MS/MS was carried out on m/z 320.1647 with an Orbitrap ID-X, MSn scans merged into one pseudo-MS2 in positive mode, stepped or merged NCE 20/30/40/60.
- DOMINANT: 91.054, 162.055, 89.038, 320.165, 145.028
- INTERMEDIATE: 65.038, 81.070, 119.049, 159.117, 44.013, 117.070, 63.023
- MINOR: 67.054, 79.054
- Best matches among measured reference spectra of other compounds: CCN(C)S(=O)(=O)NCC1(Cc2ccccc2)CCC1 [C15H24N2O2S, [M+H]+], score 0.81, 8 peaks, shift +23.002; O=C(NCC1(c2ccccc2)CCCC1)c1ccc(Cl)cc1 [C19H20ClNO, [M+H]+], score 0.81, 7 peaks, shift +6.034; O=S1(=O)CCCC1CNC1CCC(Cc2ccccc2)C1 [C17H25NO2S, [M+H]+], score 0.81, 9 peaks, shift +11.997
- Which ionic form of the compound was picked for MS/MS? [M+H]+
- Best-fit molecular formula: C21H21NO2
- What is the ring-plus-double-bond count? 12
- Suggested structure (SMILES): C1CCC(CNC(=O)c2cc3ccccc3o2)(c2ccccc2)C1
- Which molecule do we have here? N-[(1-phenylcyclopentyl)methyl]-1-benzofuran-2-carboxamide
